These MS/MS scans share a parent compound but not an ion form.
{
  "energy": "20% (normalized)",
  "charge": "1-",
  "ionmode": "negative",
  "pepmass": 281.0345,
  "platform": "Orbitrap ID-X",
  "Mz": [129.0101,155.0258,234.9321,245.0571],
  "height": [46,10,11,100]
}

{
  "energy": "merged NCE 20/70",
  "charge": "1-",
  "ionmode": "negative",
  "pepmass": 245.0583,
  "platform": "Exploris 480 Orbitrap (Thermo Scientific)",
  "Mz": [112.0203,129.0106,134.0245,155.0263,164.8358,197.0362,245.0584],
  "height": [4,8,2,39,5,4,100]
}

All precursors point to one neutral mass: 246.0651 from 281.0345 as [M+Cl]-; 246.0656 from 245.0583 as [M-H]-.
- What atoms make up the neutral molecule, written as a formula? C9H11FN2O5
- Can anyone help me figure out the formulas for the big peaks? from the [M-H]- precursor, 197.0362 C8H6FN2O3-, 155.0263 C6H4FN2O2-, 129.0106 C4H2FN2O2-
- Class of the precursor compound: Nucleosides, nucleotides, and analogues > Pyrimidine nucleosides > Pyrimidine 2-deoxyribonucleosides
- Enter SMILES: O1C(CO)C(O)CC1n1cc(F)c(=O)[nH]c1=O
- Title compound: floxuridine
